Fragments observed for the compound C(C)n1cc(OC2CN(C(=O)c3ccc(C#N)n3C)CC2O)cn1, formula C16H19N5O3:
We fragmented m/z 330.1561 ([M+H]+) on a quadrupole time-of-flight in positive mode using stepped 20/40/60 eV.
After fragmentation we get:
strong, above 30% of base peak:
133.0402 [C7H5N2O+]	330.1570 [C16H20N5O3+]
medium, 5-30%:
78.0345 [C5H4N+]	113.0716 [C5H9N2O+]
weak, below 5%:
85.0404 [C3H5N2O+]	105.0453 [C6H5N2+]	224.1035 [C10H14N3O3+]
Ion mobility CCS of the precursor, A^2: 186.5
